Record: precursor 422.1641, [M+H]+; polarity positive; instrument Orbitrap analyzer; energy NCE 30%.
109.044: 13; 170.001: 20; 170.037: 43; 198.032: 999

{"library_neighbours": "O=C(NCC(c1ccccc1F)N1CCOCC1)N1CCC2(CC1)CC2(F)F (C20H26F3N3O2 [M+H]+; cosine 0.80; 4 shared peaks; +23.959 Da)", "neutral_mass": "421.1568", "candidate_formulas": "C21H25ClFN3O3 (-0.1 ppm), C13H29ClFN5O5S (+1.5 ppm), C10H26F2N9O3PS (-4.0 ppm), C11H26ClF2N9O2S (-4.4 ppm), C20H28N3O3PS (-4.9 ppm); 79 CHNOPSFCl formulas within 5 ppm", "formula": "C21H25ClFN3O3", "class": "Phenol ethers / Aminophenyl ethers", "smiles": "CCOc1cc(N)c(Cl)cc1C(=O)NCC1CN(Cc2ccc(F)cc2)CCO1", "name": "Mosapride"}
